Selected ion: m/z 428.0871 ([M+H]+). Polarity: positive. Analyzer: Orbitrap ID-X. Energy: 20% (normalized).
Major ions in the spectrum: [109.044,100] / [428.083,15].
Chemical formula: C21H15F2N3O3S. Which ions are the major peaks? 109.044 C7H6F+. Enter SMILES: O=S(=O)(NCc1ccc(F)cc1)c1ccccc1-c1nc(-c2ccc(F)cc2)no1. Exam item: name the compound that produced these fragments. 2-[3-(4-FLUOROPHENYL)-1,2,4-OXADIAZOL-5-YL]-N-[(4-FLUOROPHENYL)METHYL]BENZENE-1-SULFONAMIDE.
